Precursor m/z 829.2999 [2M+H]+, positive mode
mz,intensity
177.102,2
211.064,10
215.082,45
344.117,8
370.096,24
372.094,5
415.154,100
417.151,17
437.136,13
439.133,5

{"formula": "C21H23ClN4O3", "fragments": "344.117 C18H19ClN3O2+, 211.064 C10H12ClN2O+", "smiles": "CCNC(=O)c1ccc(Cl)cc1NCC(=O)N1c2ccccc2NC(=O)CC1C", "instrument": "Bruker timsTOF Pro 2", "collision_energy": "stepped 20/40/60 eV", "ccs": "274.2"}
